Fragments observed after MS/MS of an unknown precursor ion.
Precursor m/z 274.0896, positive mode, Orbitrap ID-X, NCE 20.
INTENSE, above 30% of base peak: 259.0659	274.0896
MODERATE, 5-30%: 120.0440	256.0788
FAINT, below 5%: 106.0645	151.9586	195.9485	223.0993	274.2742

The [M+H]+ assignment implies a neutral mass of 274.0896 - 1.0073 = 273.0823 Da.
Formula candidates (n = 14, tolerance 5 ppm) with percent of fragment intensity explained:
C15H15NO2S -0.1 ppm, 96%
C9H14F3NO5 -0.3 ppm, 83%
C6H17FN5O2PS -0.5 ppm, 97%
C7H17ClFN5OS -1.1 ppm, 84%
Rather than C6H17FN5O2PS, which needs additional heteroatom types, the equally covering C15H15NO2S is selected (-0.1 ppm, RDBE 9).
Peak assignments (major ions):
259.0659 C14H13NO2S+, loss of a methyl radical (CH3)
256.0788 C15H14NOS+, loss of water (H2O)
120.0440 C7H6NO+, loss of C8H10OS
Pieces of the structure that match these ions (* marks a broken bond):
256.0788 *[S+](C)c1ccc(CC(=O)c2ccc(C)nc2)cc1
120.0440 *C(=O)c1ccc(C)nc1
The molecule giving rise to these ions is Cc1ccc(C(=O)Cc2ccc([S+](C)[O-])cc2)cn1 (C15H15NO2S).
